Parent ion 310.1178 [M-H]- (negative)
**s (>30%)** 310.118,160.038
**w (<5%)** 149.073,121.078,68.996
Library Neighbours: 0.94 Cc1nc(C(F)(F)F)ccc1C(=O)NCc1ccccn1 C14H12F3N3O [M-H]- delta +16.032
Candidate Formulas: C15H16F3N3O (+1.7 ppm), C18H15F2N3 (+5.4 ppm), C12H25NO4S2 (+8.3 ppm), C11H23Cl2N5O (-9.3 ppm), C14H18FN3O4 (-9.8 ppm); 36 CHNOPSFCl formulas within 10 ppm
Formula: C15H16F3N3O
Precursor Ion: C15H15F3N3O-
Smiles: Cc1nc(C(F)(F)F)ccc1C(=O)NCc1ccc(C)n1C
Name: N-[(1,5-dimethyl-1H-pyrrol-2-yl)methyl]-2-methyl-6-(trifluoromethyl)pyridine-3-carboxamide
Instrument: Bruker timsTOF Pro 2
Collision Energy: 20/40/60 eV combined
Ccs: 173.3
